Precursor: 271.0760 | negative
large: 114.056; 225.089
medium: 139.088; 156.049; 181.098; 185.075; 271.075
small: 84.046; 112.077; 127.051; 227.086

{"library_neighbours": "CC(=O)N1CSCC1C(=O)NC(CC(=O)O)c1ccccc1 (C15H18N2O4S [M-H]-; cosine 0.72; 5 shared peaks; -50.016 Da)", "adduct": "[M-H]-", "candidate_formulas": "C11H16N2O4S (+0.7 ppm), C8H17FN2O5S (-3.5 ppm), C12H12N6S (-4.2 ppm), C8H15ClF2N4O2 (-6.9 ppm), C11H16F4OS (-9.3 ppm); 40 CHNOPSFCl formulas within 10 ppm", "formula": "C11H16N2O4S", "fragments": "225.089 C10H13N2O4-, 181.098 C9H13N2O2-, 114.056 C5H8NO2-", "groups": "carboxylic acid; amide; thioether; pyrrolidine", "smiles": "CC(=O)N1CSCC1C(=O)N1CCC(C(=O)O)C1", "instrument": "Bruker timsTOF Pro 2", "collision_energy": "20 eV", "ccs": "161.6"}
